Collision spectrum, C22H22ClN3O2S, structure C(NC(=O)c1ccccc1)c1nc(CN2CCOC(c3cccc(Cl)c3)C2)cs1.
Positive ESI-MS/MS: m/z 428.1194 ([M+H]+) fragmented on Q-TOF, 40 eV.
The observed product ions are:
77.0392 , 4 / 98.0066 , 6 / 105.0344 , 100 / 134.0610 , 23 / 166.0426 , 2 / 231.0596 , 66
